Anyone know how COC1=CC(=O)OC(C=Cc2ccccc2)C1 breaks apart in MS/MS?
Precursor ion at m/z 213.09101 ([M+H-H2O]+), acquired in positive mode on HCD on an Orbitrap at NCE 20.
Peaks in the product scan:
55.01746 21 C3H3O+
153.06928 43 C12H9+
170.07246 19 C12H10O+
181.06429 27 C13H9O+
185.09535 59 C13H13O+
213.09041 100 C14H13O2+
